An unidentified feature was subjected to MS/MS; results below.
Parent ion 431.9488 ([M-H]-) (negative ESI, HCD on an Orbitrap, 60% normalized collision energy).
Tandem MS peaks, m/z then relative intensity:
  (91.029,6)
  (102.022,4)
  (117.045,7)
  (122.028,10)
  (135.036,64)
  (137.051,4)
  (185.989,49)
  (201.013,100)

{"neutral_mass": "432.9566", "precursor_ion": "C14H12BrFN3O3S2-", "fragments": "117.045 C7H5N2-", "formula": "C14H13BrFN3O3S2", "rdbe": "9", "groups": "amide, aniline nitrogen, sulfonamide, benzene ring, thiophene, aryl fluoride, aryl bromide", "smiles": "N(CCN1c2cc(F)ccc2N(C)S1(=O)=O)C(=O)c1cc(Br)cs1"}
